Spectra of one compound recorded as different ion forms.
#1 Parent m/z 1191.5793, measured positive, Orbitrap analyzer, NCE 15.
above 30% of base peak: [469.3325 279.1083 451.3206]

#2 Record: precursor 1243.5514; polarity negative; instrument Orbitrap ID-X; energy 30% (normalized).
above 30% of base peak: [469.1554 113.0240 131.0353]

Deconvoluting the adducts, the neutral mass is 1208.5826 from 1191.5793 as [M+H-H2O]+, 1208.5820 from 1243.5514 as [M+Cl]-.
{"formula": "C57H92O27", "fragments": "from the [M+Cl]- precursor, 469.1554 C18H29O14-, 131.0353 C5H7O4-, 113.0240 C5H5O3-", "class": "Terpene glycosides", "smiles": "CC1OC(OC2C(OC(=O)C34CCC(C)(C)CC3C3=CCC5C6(C)CC(O)C(OC7OC(CO)C(O)C(O)C7O)C(C)(CO)C6C(O)CC5(C)C3(C)CC4)OCC(O)C2O)C(O)C(O)C1OC1OCC(O)C(OC2OCC(O)(CO)C2O)C1O", "name": "Butyroside A", "main_family": "Sapotaceae"}
